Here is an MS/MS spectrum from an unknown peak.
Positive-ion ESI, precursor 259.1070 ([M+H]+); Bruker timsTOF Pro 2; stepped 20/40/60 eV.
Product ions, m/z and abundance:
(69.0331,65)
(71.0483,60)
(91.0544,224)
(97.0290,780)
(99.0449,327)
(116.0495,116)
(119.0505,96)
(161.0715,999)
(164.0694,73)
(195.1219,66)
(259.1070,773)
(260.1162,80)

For [M+H]+ the neutral molecule weighs 259.1070 - 1.0073 = 258.0997.
Within 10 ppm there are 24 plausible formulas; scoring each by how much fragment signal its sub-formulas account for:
C8H15N6O2P +1.2 ppm, 95%
C14H14N2O3 -2.8 ppm, 95%
C7H11FN8O2 +3.2 ppm, 95%
Tie-break: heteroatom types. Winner C14H14N2O3 (-2.8 ppm, RDBE 9); runner-up C8H15N6O2P needs more element kinds.
Peak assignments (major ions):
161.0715 C9H9N2O+, loss of C5H6O2
119.0505 C8H7O+, loss of C6H8N2O2
91.0544 C7H7+, loss of C7H8N2O3; benzyl/tropylium
71.0483 C4H7O+, loss of C10H8N2O2
69.0331 C4H5O+, loss of C10H10N2O2
This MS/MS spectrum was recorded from c1cc2c(cc1-c1noc(C3CCOC3)n1)CCO2, which has the formula C14H14N2O3.
